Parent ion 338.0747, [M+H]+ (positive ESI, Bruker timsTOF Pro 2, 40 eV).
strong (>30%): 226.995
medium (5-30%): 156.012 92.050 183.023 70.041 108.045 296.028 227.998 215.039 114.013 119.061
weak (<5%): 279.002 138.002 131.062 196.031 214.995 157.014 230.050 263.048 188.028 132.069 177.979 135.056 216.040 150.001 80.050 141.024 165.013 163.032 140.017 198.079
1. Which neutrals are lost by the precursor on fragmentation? C3H6 (propene) to 296.028
2. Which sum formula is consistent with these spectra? C13H15N5O2S2
3. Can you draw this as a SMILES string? CC(C)n1cnnc1SCC1=Nc2ccccc2S(=O)(=O)N1
